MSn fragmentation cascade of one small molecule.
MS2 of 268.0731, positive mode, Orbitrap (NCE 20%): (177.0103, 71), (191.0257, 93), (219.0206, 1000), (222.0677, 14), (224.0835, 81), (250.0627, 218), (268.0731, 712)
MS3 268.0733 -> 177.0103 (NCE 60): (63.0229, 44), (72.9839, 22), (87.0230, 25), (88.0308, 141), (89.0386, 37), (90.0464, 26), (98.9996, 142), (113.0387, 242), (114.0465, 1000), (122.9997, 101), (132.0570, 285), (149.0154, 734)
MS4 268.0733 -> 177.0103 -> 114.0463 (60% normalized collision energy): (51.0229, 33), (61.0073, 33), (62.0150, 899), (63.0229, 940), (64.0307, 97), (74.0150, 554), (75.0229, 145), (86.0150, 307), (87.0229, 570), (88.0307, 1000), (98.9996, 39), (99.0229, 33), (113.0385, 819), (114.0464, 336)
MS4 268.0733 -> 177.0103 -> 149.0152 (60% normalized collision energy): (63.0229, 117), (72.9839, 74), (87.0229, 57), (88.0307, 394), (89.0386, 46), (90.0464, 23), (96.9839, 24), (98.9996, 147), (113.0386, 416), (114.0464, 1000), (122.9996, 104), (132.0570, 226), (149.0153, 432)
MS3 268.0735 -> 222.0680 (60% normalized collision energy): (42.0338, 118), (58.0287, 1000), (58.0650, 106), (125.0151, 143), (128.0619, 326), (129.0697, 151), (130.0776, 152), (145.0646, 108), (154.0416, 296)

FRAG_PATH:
C13H15ClNO3+ -(C3H9NO2)-> C10H6ClO+ -(CClO)-> C9H6+
C13H15ClNO3+ -(C3H9NO2)-> C10H6ClO+ -(CO)-> C9H6Cl+
C13H15ClNO3+ -(CH2O2)-> C12H13ClNO+
1. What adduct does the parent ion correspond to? [M+H]+
2. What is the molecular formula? C13H14ClNO3
3. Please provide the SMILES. CN1C(=O)CCC(C(=O)O)C1c1cccc(Cl)c1
